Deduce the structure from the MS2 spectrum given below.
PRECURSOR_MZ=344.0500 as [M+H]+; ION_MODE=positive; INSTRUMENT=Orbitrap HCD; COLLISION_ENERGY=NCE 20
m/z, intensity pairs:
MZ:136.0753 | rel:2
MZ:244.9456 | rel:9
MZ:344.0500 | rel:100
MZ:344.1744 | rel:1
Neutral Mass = 343.0433
Precursor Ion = C14H19INO+
Fragments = 244.9456 C8H6IO+
Formula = C14H18INO
Rdbe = 6
Groups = amide; benzene ring
Smiles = Cc1ccc(C(=O)N2CCCCCC2)cc1I
Name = 1-(3-iodo-4-methylbenzoyl)azepane
